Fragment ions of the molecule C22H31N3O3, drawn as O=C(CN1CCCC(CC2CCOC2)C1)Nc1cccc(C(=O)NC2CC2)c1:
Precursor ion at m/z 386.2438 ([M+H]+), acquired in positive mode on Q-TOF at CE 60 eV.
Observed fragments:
67.054 (9, C5H7+), 77.039 (5, C6H5+), 79.054 (11, C6H7+), 81.070 (10, C6H9+), 84.080 (8, C5H10N+), 91.055 (9, C7H7+), 93.070 (10, C7H9+), 95.086 (11, C7H11+), 96.081 (8, C6H10N+), 97.089 (11, C6H11N+), 110.097 (72, C7H12N+), 136.113 (19, C9H14N+), 154.123 (20, C9H16NO+), 164.145 (6, C11H18N+), 180.138 (12, C11H18NO+), 182.154 (100, C11H20NO+)
